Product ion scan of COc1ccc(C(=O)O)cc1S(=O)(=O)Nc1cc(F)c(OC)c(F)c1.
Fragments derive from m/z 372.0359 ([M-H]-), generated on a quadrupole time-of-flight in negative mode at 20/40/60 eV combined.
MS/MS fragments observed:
<peaks>
121.0297,"0.43" C7H5O2-;
143.0188,"0.82";
149.0240,"0.05";
158.0419,"0.37" C7H6F2NO-;
215.0014,"0.12" C8H7O5S-;
222.0038,"0.29" C7H6F2NO3S-;
357.0119,"0.63" C14H9F2NO6S-;
372.0359,"1.00" C15H12F2NO6S-
</peaks>
CCS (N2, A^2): 177.1
